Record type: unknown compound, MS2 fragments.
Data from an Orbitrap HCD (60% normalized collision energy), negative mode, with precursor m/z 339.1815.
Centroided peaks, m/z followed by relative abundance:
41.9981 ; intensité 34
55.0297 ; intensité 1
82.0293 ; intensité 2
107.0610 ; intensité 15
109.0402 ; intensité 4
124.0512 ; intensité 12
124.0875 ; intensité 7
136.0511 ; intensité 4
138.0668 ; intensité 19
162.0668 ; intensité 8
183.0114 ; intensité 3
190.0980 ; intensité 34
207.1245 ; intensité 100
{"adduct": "[M-H]-", "formula": "C19H24N4O2", "smiles": "Cc1ccc(CC(=O)NC2CCCN(c3nc(C)cc(=O)[nH]3)C2)cc1"}
